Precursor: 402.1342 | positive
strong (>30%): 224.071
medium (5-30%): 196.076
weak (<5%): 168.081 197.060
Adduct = [M+H]+
Candidate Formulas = C20H15F4N5 (+1.4 ppm), C24H19NO5 (+1.5 ppm), C13H23F3N5O2PS (+1.8 ppm), C14H25F6NOS2 (-3.1 ppm), C14H25F2N3O4S2 (+3.7 ppm); 71 CHNOPSFCl formulas within 5 ppm
Formula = C24H19NO5
Fragments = 224.071 C14H10NO2+, 196.076 C13H10NO+
Rdbe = 16
Smiles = CC(=O)Oc1ccc(C2(c3ccc(OC(C)=O)cc3)C(=O)Nc3ccccc32)cc1
Name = Oxyphenisatin acetate
Instrument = Orbitrap ID-X
Collision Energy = NCE 60
